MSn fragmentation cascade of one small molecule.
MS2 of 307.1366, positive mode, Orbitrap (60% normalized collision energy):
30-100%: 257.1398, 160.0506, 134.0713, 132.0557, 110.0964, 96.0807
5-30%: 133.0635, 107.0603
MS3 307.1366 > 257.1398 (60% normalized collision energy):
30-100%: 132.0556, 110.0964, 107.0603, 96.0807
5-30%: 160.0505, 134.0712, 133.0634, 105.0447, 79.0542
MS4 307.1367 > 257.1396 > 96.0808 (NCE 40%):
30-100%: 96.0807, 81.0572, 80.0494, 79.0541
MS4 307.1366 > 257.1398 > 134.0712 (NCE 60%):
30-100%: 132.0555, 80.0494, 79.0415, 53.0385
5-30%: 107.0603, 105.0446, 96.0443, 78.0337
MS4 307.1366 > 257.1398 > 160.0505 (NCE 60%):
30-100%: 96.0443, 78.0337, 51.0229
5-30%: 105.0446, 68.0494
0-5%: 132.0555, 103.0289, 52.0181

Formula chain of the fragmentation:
C15H17F2N4O+ -(CF2)-> C14H17N4O+ -(C8H7N3O)-> C6H10N+
C15H17F2N4O+ -(CF2)-> C14H17N4O+ -(C7H9NO)-> C7H8N3+
C15H17F2N4O+ -(CF2)-> C14H17N4O+ -(C6H11N)-> C8H6N3O+
Question: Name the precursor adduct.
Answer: [M+H]+
Question: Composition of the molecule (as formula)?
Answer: C15H16F2N4O
Question: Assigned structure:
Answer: O=C(Cn1ncc2ncccc21)N1CCC2(CC1)CC2(F)F
